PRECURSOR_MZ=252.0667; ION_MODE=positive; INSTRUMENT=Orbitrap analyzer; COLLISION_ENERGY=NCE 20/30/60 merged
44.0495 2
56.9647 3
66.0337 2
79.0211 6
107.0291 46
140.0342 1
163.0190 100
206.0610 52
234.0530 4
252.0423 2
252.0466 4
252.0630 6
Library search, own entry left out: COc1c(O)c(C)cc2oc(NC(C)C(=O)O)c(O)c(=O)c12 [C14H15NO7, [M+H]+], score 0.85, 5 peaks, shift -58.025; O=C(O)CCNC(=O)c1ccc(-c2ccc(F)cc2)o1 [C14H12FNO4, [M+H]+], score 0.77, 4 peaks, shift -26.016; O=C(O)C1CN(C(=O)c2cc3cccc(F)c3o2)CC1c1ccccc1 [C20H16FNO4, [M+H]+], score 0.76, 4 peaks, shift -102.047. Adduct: [M+H]+. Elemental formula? C12H10FNO4. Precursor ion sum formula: C12H11FNO4+. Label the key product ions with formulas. 206.0610 C11H9FNO2+, 163.0190 C9H4FO2+, 107.0291 C7H4F+.
